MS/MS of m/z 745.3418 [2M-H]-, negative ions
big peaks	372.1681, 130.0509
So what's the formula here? C18H23N5O4. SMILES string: Cc1cc(C)nc(-n2nc(C)c(CC(=O)N3CCOC(C(=O)O)C3)c2C)n1. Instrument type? Bruker timsTOF Pro 2. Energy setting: stepped 20/40/60 eV. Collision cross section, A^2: 255.8.
